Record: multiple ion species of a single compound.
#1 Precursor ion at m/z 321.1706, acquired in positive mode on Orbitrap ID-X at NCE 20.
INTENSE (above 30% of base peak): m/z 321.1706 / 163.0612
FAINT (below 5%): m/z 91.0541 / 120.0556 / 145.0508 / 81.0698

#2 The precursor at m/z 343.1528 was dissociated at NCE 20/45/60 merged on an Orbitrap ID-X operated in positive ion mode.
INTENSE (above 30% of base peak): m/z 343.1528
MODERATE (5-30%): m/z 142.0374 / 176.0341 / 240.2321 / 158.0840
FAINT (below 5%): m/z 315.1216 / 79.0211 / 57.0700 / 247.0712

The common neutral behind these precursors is 320.1633 from 321.1706 as [M+H]+; 320.1636 from 343.1528 as [M+Na]+.
Q: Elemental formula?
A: C19H20N4O
Q: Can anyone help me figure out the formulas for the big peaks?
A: from the [M+H]+ precursor, 163.0612 C7H7N4O+; 145.0508 C7H5N4+; 120.0556 C6H6N3+; 91.0541 C7H7+
Q: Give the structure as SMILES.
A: O=C(NCC1(Cc2ccccc2)CCC1)c1nccn2ccnc12
